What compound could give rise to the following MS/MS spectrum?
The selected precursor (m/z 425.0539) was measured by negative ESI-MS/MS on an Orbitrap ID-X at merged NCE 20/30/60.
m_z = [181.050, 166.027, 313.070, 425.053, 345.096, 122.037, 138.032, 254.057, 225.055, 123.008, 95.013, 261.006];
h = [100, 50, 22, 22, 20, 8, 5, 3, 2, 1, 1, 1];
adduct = [M-H]-
precursor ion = C18H17O10S-
fragments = 345.096 C18H17O7-; 313.070 C17H13O6-; 181.050 C9H9O4-; 122.037 C7H6O2-
neutral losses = O3S (sulfur trioxide) to 345.096
formula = C18H18O10S
rdbe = 10
groups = ester; ketone; phenol; methoxy; sulfate ester; benzene ring
smiles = COc1cc(C)cc(O)c1C(=O)c1c(OC)cc(OS(=O)(=O)O)cc1C(=O)OC
